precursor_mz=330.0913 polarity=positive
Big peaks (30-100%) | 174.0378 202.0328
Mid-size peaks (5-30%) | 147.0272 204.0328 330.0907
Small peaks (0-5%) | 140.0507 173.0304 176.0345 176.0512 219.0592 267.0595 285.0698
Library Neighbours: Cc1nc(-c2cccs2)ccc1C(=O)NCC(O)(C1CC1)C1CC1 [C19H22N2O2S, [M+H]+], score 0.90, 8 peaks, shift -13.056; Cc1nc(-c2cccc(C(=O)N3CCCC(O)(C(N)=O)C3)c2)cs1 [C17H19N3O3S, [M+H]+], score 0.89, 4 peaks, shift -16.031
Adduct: [M+H]+
Formula: C16H15N3O3S
Name: N-(2,6-dioxopiperidin-3-yl)-2-methyl-6-(thiophen-2-yl)pyridine-3-carboxamide
Smiles: Cc1nc(-c2cccs2)ccc1C(=O)NC1CCC(=O)NC1=O
Instrument: Bruker timsTOF Pro 2
Collision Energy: 40 eV
Ccs: 181.5
